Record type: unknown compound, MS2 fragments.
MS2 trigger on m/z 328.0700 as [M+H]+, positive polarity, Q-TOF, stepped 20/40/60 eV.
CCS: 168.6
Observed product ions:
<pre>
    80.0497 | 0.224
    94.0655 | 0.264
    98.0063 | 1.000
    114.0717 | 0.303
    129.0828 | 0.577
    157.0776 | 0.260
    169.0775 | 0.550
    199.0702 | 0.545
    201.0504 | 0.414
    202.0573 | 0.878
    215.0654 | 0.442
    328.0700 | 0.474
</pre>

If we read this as [M+H]+, the neutral should be 328.0700 - 1.0073 = 327.0627 Da.
Accurate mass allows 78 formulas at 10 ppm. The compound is C12H14FN5OS2 (+1.0 ppm, 8 rings plus double bonds).
Proposed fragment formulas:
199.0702 C9H12FN2S+, loss of C3H3N3OS
129.0828 C6H10FN2+, loss of C6H5N3OS2
114.0717 C6H9FN+, loss of C6H6N4OS2
98.0063 C4H4NS+, loss of C8H11FN4OS
94.0655 C6H8N+, loss of C6H7FN4OS2
Portions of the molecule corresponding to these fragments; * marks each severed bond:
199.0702 *CC1CC(F)CN1Cc1nccs1
129.0828 *CN1CC(F)CC1CN*
114.0717 *CC1CC(F)CN1C*
98.0063 *Cc1nccs1
Confirmed: O=C(NCC1CC(F)CN1Cc1nccs1)c1cnns1 (C12H14FN5OS2).
